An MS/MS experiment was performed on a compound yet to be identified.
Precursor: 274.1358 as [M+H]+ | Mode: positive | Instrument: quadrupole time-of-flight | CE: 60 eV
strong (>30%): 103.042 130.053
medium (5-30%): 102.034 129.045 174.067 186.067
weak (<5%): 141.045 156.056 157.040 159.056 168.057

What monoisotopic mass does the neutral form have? 273.1277
Ion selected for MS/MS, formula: C15H17FN3O+
What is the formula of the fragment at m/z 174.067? C9H8N3O+
Which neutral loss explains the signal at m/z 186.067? C5H9F
Proposed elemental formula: C15H16FN3O
Putative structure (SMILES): O=C(NCCC1(F)CCC1)c1ccnc2ccncc12
